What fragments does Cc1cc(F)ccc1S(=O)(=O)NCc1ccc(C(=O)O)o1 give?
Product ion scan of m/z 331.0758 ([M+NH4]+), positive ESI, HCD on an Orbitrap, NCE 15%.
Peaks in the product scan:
125.023=100%;202.033=11%;314.049=25%;331.076=4%
